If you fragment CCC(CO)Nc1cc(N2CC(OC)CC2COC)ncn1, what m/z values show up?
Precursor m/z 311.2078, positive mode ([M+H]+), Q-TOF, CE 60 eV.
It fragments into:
[135.067]=100 <C6H7N4+>, [123.068]=60 <C5H7N4+>, [207.125]=58 <C10H15N4O+>, [108.056]=44 <C5H6N3+>
[175.099]=38 <C9H11N4+>, [148.088]=36 <C8H10N3+>, [131.061]=35 <C8H7N2+>, [180.114]=29 <C9H14N3O+>
[161.083]=25 <C8H9N4+>, [81.045]=24 <C4H5N2+>, [149.085]=23 <C7H9N4+>, [109.064]=23 <C7H9O+>
[123.056]=21 <C6H7N2O+>, [223.119]=20 <C10H15N4O2+>, [82.065]=19 <C5H8N+>
